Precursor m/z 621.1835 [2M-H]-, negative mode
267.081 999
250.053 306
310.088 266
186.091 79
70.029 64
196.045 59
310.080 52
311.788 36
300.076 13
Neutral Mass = 311.0940
Formula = C13H17N3O4S
Fragments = 196.045 C9H10NO2S-, 70.029 C3H4NO-
Rdbe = 7
Smiles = NC(=O)NC(=O)CCN1CCS(=O)(=O)c2ccccc2C1
Instrument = Bruker timsTOF Pro 2
Collision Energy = 40 eV
